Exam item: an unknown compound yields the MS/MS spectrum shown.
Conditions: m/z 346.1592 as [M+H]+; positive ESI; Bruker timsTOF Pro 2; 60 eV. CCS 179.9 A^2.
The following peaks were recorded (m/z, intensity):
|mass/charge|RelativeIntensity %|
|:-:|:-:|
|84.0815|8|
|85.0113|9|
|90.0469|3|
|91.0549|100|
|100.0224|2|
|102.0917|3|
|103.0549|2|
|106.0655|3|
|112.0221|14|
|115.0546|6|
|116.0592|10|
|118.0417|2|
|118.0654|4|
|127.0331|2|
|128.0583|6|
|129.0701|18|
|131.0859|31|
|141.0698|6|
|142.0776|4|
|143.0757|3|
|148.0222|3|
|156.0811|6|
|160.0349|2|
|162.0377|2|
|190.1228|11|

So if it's [M+H]+, the molecule itself is 346.1592 - 1.0073 = 345.1519 Da.
Got 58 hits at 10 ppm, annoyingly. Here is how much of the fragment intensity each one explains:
C15H24FN3O3S -0.9 ppm, 89%
C18H23N3O2S +2.4 ppm, 91%
C16H28NO3PS -2.4 ppm, 84%
C11H20FN9OS +6.9 ppm, 89%
C18H23N3O2S accounts for the largest share of fragment intensity and is selected (+2.4 ppm, RDBE 9).
So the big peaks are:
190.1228 C12H16NO+, loss of C6H8N2OS
156.0811 C11H10N+, loss of C7H14N2O2S
141.0698 C11H9+, loss of C7H15N3O2S
131.0859 C10H11+, loss of C8H13N3O2S
129.0701 C10H9+, loss of C8H15N3O2S
115.0546 C9H7+, loss of C9H17N3O2S
112.0221 C5H6NS+, loss of C13H18N2O2
91.0549 C7H7+, loss of C11H17N3O2S; benzyl/tropylium
84.0815 C5H10N+, loss of C13H14N2O2S; tetrahydropyridinium (piperidine type)
Structural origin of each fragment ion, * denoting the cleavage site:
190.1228 *C(c1ccccc1)N1CCC(O)CC1
112.0221 *c1scnc1CC
91.0549 *C(*)c1ccccc1
84.0815 *C1CCN(*)CC1
This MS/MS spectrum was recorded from C(C(=O)Nc1scnc1CC)(c1ccccc1)N1CCC(O)CC1, which has the formula C18H23N3O2S.
